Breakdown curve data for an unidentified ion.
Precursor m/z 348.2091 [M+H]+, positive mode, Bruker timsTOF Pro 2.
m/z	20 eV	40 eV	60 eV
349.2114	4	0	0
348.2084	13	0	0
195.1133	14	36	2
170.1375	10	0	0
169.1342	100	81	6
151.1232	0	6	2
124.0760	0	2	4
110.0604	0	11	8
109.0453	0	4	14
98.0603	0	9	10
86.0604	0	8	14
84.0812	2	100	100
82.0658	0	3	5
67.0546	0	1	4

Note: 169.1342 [C9H17N2O+] is the top peak at low CE, replaced by 84.0812 [C5H10N+] once the energy is high.
fragments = 195.1133 C10H15N2O2+, 169.1342 C9H17N2O+, 110.0604 C6H8NO+, 109.0453 C7H6F+, 86.0604 C4H8NO+, 84.0812 C5H10N+
formula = C19H26FN3O2
smiles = CC(Cc1ccccc1F)NC(=O)N1CCCC(N2CCCC2=O)C1
